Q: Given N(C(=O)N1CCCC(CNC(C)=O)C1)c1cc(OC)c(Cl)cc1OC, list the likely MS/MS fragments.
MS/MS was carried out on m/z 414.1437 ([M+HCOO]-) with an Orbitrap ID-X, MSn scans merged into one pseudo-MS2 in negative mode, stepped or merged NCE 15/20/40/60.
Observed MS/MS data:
155.1188(100) C8H15N2O-
368.1377(82) C17H23ClN3O4-
58.0296(11) C2H4NO-
182.9725(9)
153.1031(6) C8H13N2O-
41.9983(5) CNO-
44.9977(5)
82.0661(5) C5H8N-
